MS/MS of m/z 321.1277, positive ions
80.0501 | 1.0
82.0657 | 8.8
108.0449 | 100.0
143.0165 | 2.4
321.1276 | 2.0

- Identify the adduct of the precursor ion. [M+H]+
- Formula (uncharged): C16H20N2O3S
- Structure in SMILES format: CCC(CS(=O)(=O)c1ccccc1)NC(=O)c1cccn1C
- What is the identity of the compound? N-[1-(benzenesulfonyl)butan-2-yl]-1-methyl-1H-pyrrole-2-carboxamide
- Instrument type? Bruker timsTOF Pro 2
- CE: 20 eV
- Collision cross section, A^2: 173.3
